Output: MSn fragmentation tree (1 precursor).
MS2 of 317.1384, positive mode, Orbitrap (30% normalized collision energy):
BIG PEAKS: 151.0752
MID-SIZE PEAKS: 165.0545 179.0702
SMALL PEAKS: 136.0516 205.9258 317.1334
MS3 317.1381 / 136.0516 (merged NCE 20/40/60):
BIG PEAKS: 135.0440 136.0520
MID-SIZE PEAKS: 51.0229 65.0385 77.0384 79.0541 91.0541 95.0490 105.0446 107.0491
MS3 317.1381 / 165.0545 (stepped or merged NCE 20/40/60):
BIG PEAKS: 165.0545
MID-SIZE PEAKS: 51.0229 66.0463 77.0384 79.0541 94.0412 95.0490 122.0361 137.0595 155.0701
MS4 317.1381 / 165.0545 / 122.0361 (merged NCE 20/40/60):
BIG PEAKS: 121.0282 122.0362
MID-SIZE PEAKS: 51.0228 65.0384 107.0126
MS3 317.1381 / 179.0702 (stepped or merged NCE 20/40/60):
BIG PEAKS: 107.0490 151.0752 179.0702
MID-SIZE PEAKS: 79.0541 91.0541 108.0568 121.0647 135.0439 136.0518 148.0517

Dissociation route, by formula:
C18H21O5+, minus C10H13O3 gives C8H8O2+
C18H21O5+, minus C9H12O2 gives C9H9O3+, minus C2H3O gives C7H6O2+
C18H21O5+, minus C8H10O2 gives C10H11O3+
Adduct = [M+H]+
Formula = C18H20O5
Smiles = COc1ccc(CC(=O)c2ccc(OC)c(OC)c2)cc1OC
Name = 1,2-bis(3,4-dimethoxyphenyl)ethanone
